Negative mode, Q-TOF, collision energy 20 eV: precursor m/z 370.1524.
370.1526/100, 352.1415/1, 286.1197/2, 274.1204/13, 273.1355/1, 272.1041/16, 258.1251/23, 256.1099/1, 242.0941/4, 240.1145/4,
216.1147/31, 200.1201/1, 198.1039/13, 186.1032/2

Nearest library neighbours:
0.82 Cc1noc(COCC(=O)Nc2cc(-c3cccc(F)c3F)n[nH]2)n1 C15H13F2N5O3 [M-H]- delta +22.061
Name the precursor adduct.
[M-H]-
Possible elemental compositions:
C18H21N5O4 (+0.9 ppm), C16H26N3O5P (-3.6 ppm), C8H22ClF4N9O (+6.7 ppm), C14H31ClN3O2PS (+9.1 ppm), C15H22F5N3O2 (-9.5 ppm); 70 CHNOPSFCl formulas within 10 ppm
Suggest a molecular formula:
C18H21N5O4
Neutral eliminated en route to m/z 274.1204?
C4H4N2O
Unsaturation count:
11
What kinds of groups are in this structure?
amide; alcohol; benzene ring; pyrazole
Top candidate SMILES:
Cc1noc(COCC(=O)Nc2cc(-c3ccccc3C)nn2CCO)n1
